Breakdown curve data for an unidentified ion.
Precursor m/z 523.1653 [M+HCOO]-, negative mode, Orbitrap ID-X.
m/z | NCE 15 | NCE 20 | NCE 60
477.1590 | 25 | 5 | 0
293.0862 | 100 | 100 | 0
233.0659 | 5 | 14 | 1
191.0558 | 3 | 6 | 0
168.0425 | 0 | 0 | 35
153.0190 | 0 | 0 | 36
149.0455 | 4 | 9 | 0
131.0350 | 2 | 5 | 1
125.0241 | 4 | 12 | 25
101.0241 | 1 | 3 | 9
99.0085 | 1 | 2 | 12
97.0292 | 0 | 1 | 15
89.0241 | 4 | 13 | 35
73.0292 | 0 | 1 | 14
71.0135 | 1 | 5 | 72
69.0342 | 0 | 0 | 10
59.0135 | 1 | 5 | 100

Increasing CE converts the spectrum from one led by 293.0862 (C11H17O9-) to one led by 59.0135 (C2H3O2-).
formula	C20H30O13
class	Carbohydrates and carbohydrate conjugates
smiles	COc1cc(OC2OC(COC3OCC(O)C(O)C3O)C(O)C(O)C2O)cc(OC)c1OC
